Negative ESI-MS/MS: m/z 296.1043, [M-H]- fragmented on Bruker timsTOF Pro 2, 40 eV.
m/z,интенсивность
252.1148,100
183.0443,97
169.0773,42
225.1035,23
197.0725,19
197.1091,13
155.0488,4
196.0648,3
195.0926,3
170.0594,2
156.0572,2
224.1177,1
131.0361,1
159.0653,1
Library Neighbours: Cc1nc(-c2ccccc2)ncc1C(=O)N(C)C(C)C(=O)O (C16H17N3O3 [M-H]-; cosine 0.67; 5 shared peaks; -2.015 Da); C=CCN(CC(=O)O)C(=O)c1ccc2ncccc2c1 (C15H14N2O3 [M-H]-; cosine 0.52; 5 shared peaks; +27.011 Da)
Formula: C16H15N3O3
Smiles: O=C(O)c1cc(-c2ccco2)nc2c1cnn2C1CCCC1
